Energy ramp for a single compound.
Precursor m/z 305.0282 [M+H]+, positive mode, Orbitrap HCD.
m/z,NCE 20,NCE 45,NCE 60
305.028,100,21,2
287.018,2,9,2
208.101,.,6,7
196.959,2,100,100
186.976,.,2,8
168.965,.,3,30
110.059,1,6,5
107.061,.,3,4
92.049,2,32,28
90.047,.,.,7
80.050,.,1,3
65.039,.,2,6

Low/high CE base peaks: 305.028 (C14H14BrN2O+) / 196.959 (C8H6BrO+).
{"formula": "C14H13BrN2O", "smiles": "c1ccc(CNC(=O)c2ccc(C)c(Br)c2)cn1"}
